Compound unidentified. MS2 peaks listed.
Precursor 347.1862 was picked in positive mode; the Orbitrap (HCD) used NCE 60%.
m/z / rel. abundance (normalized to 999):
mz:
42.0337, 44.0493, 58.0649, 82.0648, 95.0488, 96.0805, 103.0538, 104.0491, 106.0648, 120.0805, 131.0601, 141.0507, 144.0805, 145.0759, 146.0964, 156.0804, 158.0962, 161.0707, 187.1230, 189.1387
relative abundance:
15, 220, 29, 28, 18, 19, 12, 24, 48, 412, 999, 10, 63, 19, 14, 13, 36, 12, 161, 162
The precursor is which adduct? [M+H]+
Neutral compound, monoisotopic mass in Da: 346.1794
Formula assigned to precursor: C21H23N4O+
What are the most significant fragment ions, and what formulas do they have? 189.1387 C12H17N2+, 187.1230 C12H15N2+, 158.0962 C11H12N+, 144.0805 C10H10N+, 131.0601 C8H7N2+, 120.0805 C8H10N+, 106.0648 C7H8N+, 44.0493 C2H6N+
Formula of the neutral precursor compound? C21H22N4O
Assigned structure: O=C(Cc1ccc2[nH]ncc2c1)N1CC2CN(c3ccccc3)CC2C1
